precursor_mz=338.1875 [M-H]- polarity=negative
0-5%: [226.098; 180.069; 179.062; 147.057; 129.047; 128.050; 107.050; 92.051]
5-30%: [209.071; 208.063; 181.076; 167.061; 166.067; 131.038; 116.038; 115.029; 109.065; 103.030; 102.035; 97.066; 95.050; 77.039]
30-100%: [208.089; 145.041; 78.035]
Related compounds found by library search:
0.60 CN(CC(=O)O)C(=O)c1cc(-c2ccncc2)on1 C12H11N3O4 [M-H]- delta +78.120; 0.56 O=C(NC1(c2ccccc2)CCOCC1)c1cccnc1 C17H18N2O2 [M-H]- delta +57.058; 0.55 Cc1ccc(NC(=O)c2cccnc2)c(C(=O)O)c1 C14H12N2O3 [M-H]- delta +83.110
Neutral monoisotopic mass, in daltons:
339.1947
Possible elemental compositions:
C20H25N3O2 (+0.3 ppm), C15H26ClN7 (+2.8 ppm), C10H26FN9OS (-5.1 ppm); 28 CHNOPSFCl formulas within 10 ppm
Formula:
C20H25N3O2
Key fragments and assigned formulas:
208.089 C13H10N3-, 145.041 C8H5N2O-, 78.035 C5H4N-
Total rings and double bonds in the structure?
10
Elucidated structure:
O=C(NCC1CCCCC1O)c1ccccc1NCc1cccnc1
Which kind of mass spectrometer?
Bruker timsTOF Pro 2
Energy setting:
60 eV
Collision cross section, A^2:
186.7
